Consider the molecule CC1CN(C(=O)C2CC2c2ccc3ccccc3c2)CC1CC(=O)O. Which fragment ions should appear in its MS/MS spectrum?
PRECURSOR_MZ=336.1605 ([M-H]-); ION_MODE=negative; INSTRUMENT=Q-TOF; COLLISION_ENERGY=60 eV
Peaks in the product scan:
质荷比 & 相对强度 & 归属 \\
82.0285 & 4 & C4H4NO- \\
141.0705 & 16 & C11H9- \\
151.0568 & 3 & C12H7- \\
165.0715 & 10 & C13H9- \\
167.0881 & 6 & C13H11- \\
193.0653 & 100 & C14H9O- \\
CCS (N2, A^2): 208.7
